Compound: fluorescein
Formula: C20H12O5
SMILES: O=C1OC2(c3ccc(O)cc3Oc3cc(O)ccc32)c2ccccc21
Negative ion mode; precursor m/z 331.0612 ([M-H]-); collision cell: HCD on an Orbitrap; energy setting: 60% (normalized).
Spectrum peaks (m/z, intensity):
287.0704 49 C19H11O3-
286.0625 126 C19H10O3-
285.0547 999 C19H9O3-
259.0755 40 C18H11O2-
258.0674 44 C18H10O2-
257.0595 23 C18H9O2-
246.0678 37
243.0804 111 C18H11O-
241.0649 32 C18H9O-
230.0725 40
217.0649 59
215.0856 55
41.0028 169 C2HO-
